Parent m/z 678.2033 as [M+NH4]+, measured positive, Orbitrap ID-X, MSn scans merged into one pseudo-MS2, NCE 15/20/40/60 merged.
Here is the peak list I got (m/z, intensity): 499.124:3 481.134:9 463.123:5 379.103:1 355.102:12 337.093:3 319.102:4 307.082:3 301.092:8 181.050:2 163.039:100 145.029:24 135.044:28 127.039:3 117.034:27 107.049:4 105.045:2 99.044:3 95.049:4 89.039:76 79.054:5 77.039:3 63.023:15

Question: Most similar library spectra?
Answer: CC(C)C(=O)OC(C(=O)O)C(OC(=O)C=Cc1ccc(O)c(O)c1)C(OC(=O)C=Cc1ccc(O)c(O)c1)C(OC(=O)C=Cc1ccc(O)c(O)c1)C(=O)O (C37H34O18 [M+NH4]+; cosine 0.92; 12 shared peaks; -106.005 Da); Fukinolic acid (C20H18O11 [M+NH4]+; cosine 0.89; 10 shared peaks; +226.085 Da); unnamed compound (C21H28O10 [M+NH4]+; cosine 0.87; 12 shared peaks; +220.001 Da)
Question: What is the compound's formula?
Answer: C31H32O16
Question: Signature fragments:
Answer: 163.039 = caffeoyl acylium
Question: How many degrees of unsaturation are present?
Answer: 16
Question: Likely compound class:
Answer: Carboxylic acids and derivatives / Pentacarboxylic acids and derivatives
Question: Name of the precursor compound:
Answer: 4-O-(4-Carboxy-3-hydroxy-3-methylbutanoyl)-3,5-di-O-caffeoylquinic acid
Question: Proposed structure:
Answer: CC(O)(CC(=O)O)CC(=O)OC1C(OC(=O)C=Cc2ccc(O)c(O)c2)CC(O)(C(=O)O)CC1OC(=O)C=Cc1ccc(O)c(O)c1
